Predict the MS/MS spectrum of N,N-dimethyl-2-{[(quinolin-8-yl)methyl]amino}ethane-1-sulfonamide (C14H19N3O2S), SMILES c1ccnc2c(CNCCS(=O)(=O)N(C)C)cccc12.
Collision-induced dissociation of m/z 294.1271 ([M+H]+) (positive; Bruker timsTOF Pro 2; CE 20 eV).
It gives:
strong (>30%) | 142.066, 249.070, 294.127
medium (5-30%) | 171.092
weak (<5%) | 185.108
CCS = 162.0
